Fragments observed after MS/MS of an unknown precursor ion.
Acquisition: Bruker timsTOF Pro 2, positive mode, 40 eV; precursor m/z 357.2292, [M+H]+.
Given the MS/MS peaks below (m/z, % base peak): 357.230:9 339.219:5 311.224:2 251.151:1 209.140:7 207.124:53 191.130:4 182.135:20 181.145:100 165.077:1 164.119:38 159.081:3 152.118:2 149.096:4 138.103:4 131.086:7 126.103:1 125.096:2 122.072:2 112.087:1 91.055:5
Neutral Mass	356.2212
Precursor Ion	C20H29N4O2+
Fragments	339.219 C20H27N4O+; 209.140 C10H17N4O+; 207.124 C10H15N4O+; 191.130 C10H15N4+; 181.145 C9H17N4+; 164.119 C9H14N3+; 131.086 C10H11+; 91.055 C7H7+
Neutral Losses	H2O (water) to 339.219
Diagnostic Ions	91.055 = benzyl/tropylium
Formula	C20H28N4O2
Rdbe	9
Groups	amide; alcohol; benzene ring
Smiles	CC(C)c1nc2n(n1)CC(NC(=O)C(C)(O)C(C)c1ccccc1)CC2
